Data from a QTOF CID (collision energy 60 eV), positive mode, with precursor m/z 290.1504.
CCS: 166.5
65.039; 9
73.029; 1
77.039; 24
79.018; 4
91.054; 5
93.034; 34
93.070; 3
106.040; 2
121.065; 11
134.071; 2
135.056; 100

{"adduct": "[M+H]+", "formula": "C15H19N3O3", "precursor_ion": "C15H20N3O3+", "smiles": "O=C(NC1C2CCC(C2)C1C(=O)O)c1cc2n(n1)CCC2"}
